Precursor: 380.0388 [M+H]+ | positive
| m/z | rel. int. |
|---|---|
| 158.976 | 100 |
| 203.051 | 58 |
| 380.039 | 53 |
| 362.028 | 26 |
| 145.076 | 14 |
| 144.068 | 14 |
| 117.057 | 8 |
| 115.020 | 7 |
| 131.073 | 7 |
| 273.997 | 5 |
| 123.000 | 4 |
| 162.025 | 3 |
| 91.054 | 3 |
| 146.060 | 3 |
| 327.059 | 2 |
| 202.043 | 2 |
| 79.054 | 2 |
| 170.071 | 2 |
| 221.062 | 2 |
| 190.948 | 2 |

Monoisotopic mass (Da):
379.0313
Formulas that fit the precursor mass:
C17H15Cl2N3OS (+0.6 ppm), C9H6F4N9O2P (-0.8 ppm), C15H17Cl2FNO3P (+2.1 ppm), C11H11ClFN5O7 (-4.2 ppm), C11H10FN3O11 (+4.2 ppm); 82 CHNOPSFCl formulas within 5 ppm
Which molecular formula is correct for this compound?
C17H15Cl2N3OS
What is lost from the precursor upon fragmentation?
H2O (water) to 362.028
Signature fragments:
91.054 = benzyl/tropylium
In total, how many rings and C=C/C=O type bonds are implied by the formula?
11
Structural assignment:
Cn1c(SCc2c(Cl)cccc2Cl)nnc1C(O)c1ccccc1
Instrument:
Orbitrap ID-X
Collision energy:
stepped or merged NCE 20/30/60
